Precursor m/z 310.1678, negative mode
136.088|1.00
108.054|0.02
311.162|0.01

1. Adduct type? [M-H]-
2. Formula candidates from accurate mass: C17H21N5O (+1.5 ppm), C13H26FNO6 (+2.1 ppm), C14H22FN5O2 (-2.2 ppm), C11H23F2N5O3 (-5.8 ppm), C12H27FN3O3P (-7.5 ppm); 20 CHNOPSFCl formulas within 10 ppm
3. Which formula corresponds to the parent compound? C17H21N5O
4. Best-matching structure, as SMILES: CC(C)c1nccc(NC2CC(=O)N(C)C2c2cccnc2)n1
5. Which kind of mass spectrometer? Bruker timsTOF Pro 2
6. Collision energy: 40 eV
7. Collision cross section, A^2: 177.0
